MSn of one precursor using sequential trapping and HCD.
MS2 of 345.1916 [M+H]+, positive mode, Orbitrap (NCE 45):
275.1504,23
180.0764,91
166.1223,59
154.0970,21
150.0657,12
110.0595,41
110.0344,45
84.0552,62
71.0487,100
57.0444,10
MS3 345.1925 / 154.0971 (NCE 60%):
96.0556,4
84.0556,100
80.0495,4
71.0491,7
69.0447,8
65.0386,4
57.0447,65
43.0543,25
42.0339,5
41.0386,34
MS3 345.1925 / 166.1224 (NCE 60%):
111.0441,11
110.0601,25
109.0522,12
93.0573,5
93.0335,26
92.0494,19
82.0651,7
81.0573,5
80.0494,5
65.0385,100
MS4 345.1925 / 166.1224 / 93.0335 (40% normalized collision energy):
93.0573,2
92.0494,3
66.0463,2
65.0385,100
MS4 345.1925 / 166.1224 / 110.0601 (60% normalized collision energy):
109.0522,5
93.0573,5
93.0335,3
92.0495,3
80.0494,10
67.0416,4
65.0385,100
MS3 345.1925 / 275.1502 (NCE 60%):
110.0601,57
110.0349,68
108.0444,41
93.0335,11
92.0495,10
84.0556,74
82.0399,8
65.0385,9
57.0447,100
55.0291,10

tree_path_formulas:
C18H25N4O3+, minus C11H13NO2 gives C7H12N3O+
C18H25N4O3+, minus C8H9N3O2 gives C10H16NO+, minus C4H11N gives C6H5O+
C18H25N4O3+, minus C8H9N3O2 gives C10H16NO+, minus C4H8 gives C6H8NO+
C18H25N4O3+, minus C4H6O gives C14H19N4O2+
Q: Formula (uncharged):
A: C18H24N4O3
Q: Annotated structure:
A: c1c(NC(=O)Nc2ccc(OCCCC)cc2)cnn1C1CCOC1
